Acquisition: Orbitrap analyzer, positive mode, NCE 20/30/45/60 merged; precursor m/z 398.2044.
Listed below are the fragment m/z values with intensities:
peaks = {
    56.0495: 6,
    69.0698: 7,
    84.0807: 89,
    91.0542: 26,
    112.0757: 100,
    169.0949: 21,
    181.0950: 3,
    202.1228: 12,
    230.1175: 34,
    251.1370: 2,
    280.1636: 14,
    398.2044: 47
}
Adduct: [M+H]+
Formula: C20H26F3N3O2
Smiles: c1ccccc1CC(=O)N1CCCC(C(=O)N2CCN(CC(F)(F)F)CC2)C1
